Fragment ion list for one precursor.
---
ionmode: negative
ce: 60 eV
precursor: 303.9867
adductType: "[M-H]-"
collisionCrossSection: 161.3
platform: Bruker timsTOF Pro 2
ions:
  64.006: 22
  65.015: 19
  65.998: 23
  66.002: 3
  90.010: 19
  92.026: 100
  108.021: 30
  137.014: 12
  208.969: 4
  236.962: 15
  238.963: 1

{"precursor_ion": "C11H6Cl2F2N3O-", "formula": "C11H7Cl2F2N3O", "rdbe": "8", "groups": "amide; benzene ring; pyrazole; aryl chloride", "smiles": "O=C(Nc1cnn(C(F)F)c1)c1cc(Cl)cc(Cl)c1"}
